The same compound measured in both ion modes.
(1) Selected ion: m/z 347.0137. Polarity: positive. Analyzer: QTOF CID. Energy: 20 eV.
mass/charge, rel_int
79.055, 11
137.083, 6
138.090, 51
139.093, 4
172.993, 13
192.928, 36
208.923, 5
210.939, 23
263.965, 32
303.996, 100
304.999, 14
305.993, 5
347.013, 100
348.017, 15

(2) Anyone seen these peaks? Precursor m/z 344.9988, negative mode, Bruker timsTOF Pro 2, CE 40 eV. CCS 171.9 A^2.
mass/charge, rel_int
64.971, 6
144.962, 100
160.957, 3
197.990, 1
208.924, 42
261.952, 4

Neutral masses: 346.0064 from 347.0137 as [M+H]+, 346.0061 from 344.9988 as [M-H]-.
Provide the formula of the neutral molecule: C12H12Cl2N4O2S
Fragment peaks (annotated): from the [M-H]- precursor, 208.924 C6H3Cl2O2S-, 144.962 C6H3Cl2-, 64.971 HO2S-
Report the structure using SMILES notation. CC(c1nnnn1C1CC1)S(=O)(=O)c1ccc(Cl)c(Cl)c1
